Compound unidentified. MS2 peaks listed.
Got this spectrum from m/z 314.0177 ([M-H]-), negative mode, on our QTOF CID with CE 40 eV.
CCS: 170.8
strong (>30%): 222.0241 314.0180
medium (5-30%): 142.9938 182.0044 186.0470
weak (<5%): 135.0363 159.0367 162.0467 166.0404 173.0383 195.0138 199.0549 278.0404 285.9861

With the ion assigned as [M-H]-, the free molecule has mass 314.0177 + 1.0073 = 315.0250.
Accurate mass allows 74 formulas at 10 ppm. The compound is C12H11ClFN3O2S (+1.7 ppm, 8 rings plus double bonds).
MS2 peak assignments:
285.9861 C10H6ClFN3O2S-, loss of ethylene (C2H4)
278.0404 C12H9FN3O2S-, loss of hydrogen chloride (ClH)
173.0383 C6H9N2O2S-, loss of C6HClFN
Structure: C1CCn2c(S(=O)(=O)Nc3ccc(F)c(Cl)c3)cnc21 (C12H11ClFN3O2S).
Isomers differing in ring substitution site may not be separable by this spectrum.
